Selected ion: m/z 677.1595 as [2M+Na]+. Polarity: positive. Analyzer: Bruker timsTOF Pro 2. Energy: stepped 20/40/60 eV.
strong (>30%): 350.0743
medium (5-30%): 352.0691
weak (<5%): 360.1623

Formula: C14H15F2N3O2S
Fragments: 350.0743 C14H15F2N3NaO2S+
